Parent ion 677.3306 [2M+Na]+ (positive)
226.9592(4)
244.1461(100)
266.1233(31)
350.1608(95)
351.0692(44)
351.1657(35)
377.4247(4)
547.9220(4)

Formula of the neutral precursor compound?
C17H21N5O2
Precursor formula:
C34H42N10NaO4+
What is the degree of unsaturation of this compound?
10
Instrument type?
Bruker timsTOF Pro 2
Energy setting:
stepped 20/40/60 eV
Collision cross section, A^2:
255.7
